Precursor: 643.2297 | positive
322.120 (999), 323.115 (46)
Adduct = [2M+H]+
Neutral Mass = 321.1113
Formula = C18H15N3O3
Instrument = Bruker timsTOF Pro 2
Collision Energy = 20 eV
Ccs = 251.1
